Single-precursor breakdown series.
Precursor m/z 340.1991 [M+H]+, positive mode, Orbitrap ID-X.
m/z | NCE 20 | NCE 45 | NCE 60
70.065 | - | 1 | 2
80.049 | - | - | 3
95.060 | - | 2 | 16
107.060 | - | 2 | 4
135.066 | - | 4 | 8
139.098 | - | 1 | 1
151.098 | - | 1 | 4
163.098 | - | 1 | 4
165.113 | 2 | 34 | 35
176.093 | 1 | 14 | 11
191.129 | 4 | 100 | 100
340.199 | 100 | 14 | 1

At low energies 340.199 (C16H22N9+) dominates the spectrum; 191.129 (C10H15N4+) does so at high energies.
Fragments	191.129 C10H15N4+; 176.093 C8H10N5+; 165.113 C8H13N4+
Formula	C16H21N9
Smiles	Cc1nnc2ccc(N3CCN(c4cc(N(C)C)ncn4)CC3)nn12
